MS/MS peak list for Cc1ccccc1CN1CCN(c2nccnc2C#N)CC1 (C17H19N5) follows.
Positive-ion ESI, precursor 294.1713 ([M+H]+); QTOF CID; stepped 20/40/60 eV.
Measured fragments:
+++ over 30%: 105.0702 | ++ 5 to 30%: 77.0388; 79.0547; 103.0547; 294.1716 | + up to 5%: 188.0935
CCS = 173.2
